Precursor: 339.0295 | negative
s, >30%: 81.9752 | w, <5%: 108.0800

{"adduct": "[M-H]-", "neutral_mass": "340.0363", "formula": "C11H14F2N2O4S2", "fragments": "108.0800 C7H10N-; 81.9752 C3NS-", "smiles": "O=S(=O)(c1csnc1C(=O)O)N1CC(C)C(F)(F)C(C)C1", "instrument": "Bruker timsTOF Pro 2", "collision_energy": "60 eV", "ccs": "251.6"}
